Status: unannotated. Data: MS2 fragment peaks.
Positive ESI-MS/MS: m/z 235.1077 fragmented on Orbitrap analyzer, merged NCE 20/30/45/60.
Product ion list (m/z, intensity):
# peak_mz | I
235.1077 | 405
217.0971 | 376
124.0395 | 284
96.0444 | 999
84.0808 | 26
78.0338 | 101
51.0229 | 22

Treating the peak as [M+H]+ leaves a neutral of 235.1077 - 1.0073 = 234.1004 Da.
Got 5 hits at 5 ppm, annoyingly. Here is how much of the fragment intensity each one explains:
C12H14N2O3 -0.1 ppm, 100%
C7H15ClN6O +3.6 ppm, 94%
C6H15N6O2P +4.3 ppm, 100%
Candidate C12H14N2O3 preferred (-0.1 ppm, RDBE 7); candidates such as C6H15N6O2P achieve the same coverage only with more heteroatom kinds.
Product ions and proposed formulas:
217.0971 C12H13N2O2+, loss of water (H2O)
124.0395 C6H6NO2+, loss of C6H9NO
96.0444 C5H6NO+, loss of C7H9NO2
78.0338 C5H4N+, loss of C7H11NO3
Bond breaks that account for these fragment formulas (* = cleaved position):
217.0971 *C(=O)C1CCCN(C(=O)c2ccccn2)C1
78.0338 *c1ccccn1
All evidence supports C12H14N2O3 with the connectivity O=C(O)C1CCCN(C(=O)c2ccccn2)C1.
